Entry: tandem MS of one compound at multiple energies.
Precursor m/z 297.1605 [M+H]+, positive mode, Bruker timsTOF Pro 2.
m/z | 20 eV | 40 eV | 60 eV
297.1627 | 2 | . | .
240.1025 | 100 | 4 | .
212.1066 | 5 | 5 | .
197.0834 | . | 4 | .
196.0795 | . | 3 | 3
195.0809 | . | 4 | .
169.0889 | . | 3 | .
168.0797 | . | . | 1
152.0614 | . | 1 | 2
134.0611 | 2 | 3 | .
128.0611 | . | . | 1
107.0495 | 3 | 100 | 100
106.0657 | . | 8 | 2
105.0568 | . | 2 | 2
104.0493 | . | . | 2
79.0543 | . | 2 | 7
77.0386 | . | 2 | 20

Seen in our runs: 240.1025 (C15H14NO2+) tops the low-energy scan, 107.0495 (C7H7O+) tops the high-energy scan.
- Elemental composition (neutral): C18H20N2O2
- Best-matching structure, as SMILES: Cc1ccc(C(=O)NC2CC2)cc1NCc1ccc(O)cc1
- State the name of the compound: N-cyclopropyl-3-{[(4-hydroxyphenyl)methyl]amino}-4-methylbenzamide
